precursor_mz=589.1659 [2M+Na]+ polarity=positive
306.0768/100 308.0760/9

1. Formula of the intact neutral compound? C13H17NO4S
2. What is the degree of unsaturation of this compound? 6
3. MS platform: Bruker timsTOF Pro 2
4. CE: 20 eV
5. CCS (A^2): 231.4
